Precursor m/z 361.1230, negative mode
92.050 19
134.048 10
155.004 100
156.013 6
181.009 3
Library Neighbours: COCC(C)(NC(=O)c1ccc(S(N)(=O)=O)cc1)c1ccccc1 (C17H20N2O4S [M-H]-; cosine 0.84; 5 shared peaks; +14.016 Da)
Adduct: [M-H]-
Neutral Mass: 362.1300
Candidate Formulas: C10H24ClFN6O3S (-0.1 ppm), C18H22N2O4S (+0.7 ppm), C12H24F2N2O6S (-5.6 ppm); 102 CHNOPSFCl formulas within 10 ppm
Formula: C18H22N2O4S
Fragments: 156.013 C6H6NO2S-; 155.004 C6H5NO2S-; 92.050 C6H6N-
Name: N-[(2-methyl-4-propoxyphenyl)methyl]-4-sulfamoylbenzamide
Smiles: N(Cc1ccc(OCCC)cc1C)C(=O)c1ccc(S(N)(=O)=O)cc1
Instrument: Bruker timsTOF Pro 2
Collision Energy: 60 eV
Ccs: 203.9
